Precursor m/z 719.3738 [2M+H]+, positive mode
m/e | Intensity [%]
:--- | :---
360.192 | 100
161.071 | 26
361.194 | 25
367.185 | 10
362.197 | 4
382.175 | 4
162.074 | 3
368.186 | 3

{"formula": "C19H25N3O4", "smiles": "C1CCCC2C1OCCN2C(=O)COC(=O)c1ccc(NC2CC2)nc1", "instrument": "Bruker timsTOF Pro 2", "collision_energy": "20/40/60 eV combined", "ccs": "273.1"}
